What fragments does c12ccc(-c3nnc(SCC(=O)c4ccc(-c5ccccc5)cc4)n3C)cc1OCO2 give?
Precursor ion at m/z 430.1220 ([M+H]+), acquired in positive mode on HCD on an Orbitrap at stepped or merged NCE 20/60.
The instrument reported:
peak_mz | Relative | Ion
:-: | :-: | :-:
162.055 | 11 | 
165.070 | 3 | C13H9+
167.085 | 23 | C13H11+
204.077 | 5 | C10H10N3O2+
234.033 | 18 | C10H8N3O2S+
235.041 | 7 | 
236.049 | 3 | C10H10N3O2S+
430.121 | 100 | C24H20N3O3S+
